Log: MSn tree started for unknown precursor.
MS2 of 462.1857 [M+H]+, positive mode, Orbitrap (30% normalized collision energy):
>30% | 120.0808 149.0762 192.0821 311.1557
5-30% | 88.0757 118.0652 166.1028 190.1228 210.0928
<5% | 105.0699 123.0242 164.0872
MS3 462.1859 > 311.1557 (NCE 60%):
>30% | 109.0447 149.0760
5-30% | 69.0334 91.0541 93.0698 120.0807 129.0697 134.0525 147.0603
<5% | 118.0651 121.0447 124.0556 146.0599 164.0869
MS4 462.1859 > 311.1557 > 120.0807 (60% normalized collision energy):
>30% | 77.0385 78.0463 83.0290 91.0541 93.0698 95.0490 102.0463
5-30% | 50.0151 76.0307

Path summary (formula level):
C23H29FN3O4S+ -(C4H9NO3S)-> C19H20FN2O+ -(C11H10FNO)-> C8H10N+
{"formula": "C23H28FN3O4S", "smiles": "O=C(NCc1ccccc1CS(=O)(=O)N1CCOCC1)N1CCCC1c1ccc(F)cc1"}
